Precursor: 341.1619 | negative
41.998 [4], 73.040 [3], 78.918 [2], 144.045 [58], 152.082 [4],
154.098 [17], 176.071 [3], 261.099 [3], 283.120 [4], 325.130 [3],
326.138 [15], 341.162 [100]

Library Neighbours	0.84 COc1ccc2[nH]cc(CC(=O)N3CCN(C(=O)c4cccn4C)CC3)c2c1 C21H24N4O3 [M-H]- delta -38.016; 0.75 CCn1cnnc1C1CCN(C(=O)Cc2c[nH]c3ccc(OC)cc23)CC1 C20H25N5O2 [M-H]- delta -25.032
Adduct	[M-H]-
Formula	C18H22N4O3
Fragments	326.138 C17H18N4O3-; 283.120 C15H15N4O2-; 176.071 C10H10NO2-; 154.098 C7H12N3O-; 152.082 C7H10N3O-; 144.045 C9H6NO-; 73.040 C2H5N2O-; 41.998 CNO-
Smiles	COc1ccc2[nH]cc(CC(=O)N3CCC4C(C3)NC(=O)N4C)c2c1
Instrument	Orbitrap ID-X
Collision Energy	stepped or merged NCE 20/45/60
